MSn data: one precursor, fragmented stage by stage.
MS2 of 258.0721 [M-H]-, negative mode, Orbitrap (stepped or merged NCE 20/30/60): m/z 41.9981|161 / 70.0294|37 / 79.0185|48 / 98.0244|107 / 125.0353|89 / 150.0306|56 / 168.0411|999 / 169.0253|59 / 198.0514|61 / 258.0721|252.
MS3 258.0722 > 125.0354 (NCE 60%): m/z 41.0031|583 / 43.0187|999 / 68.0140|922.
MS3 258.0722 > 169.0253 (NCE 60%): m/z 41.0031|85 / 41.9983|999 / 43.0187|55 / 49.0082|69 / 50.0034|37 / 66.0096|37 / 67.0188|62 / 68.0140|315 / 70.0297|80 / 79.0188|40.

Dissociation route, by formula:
C9H12N3O6- -(C4H7NO4)-> C5H5N2O2-
C9H12N3O6- -(C3H7NO2)-> C6H5N2O4-
{"formula": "C9H13N3O6", "class": "Nucleosides, nucleotides, and analogues > Nucleoside and nucleotide analogues > 3-ribofuranosylpyrazoles", "smiles": "NC(=O)c1n[nH]c(C2OC(CO)C(O)C2O)c1O", "name": "Pyrazofurin"}
